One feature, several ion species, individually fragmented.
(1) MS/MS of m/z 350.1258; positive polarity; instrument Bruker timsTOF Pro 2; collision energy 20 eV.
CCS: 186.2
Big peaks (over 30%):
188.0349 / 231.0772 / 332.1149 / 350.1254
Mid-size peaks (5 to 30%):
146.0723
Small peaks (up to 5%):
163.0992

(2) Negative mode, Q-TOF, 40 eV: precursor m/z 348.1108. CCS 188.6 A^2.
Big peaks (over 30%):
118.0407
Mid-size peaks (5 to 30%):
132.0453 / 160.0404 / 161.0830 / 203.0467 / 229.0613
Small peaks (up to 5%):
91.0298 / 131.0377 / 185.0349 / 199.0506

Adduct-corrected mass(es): 349.1185 from 350.1258 as [M+H]+; 349.1181 from 348.1108 as [M-H]-.
FORMULA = C18H15N5O3
FRAGMENTS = from the [M-H]- precursor, 203.0467 C10H7N2O3-; 161.0830 C8H9N4-; 160.0404 C9H6NO2-; 132.0453 C8H6NO-; 118.0407 C6H4N3-
SMILES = N#Cc1cccnc1NCCNC(=O)c1ccc(-c2ccco2)[nH]c1=O
